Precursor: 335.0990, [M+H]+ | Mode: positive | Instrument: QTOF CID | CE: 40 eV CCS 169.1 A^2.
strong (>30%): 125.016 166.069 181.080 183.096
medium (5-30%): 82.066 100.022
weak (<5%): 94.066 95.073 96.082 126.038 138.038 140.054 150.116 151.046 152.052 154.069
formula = C17H19ClN2OS
smiles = Cc1cnc(C2CCN(C(=O)Cc3ccccc3Cl)CC2)s1
